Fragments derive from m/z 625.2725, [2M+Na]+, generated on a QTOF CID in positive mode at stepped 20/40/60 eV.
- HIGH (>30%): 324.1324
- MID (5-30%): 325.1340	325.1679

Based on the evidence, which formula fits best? C16H19N3O3. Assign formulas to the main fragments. 324.1324 C16H19N3NaO3+.
